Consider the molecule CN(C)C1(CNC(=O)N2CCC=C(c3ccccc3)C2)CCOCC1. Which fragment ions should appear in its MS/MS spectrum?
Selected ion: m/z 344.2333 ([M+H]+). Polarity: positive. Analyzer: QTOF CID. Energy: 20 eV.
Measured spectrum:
  97.0652 = 32 <C6H9O+>
  160.1122 = 91 <C11H14N+>
  185.1287 = 490 <C9H17N2O2+>
  186.0915 = 216 <C12H12NO+>
  269.1657 = 38 <C17H21N2O+>
  299.1757 = 1000 <C18H23N2O2+>
  344.2335 = 871 <C20H30N3O2+>
Collision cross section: 191.0
